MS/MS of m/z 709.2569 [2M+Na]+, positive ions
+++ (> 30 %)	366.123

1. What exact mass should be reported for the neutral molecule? 343.1332
2. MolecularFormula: C18H18FN3O3
3. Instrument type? Bruker timsTOF Pro 2
4. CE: stepped 20/40/60 eV
5. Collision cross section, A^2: 250.0
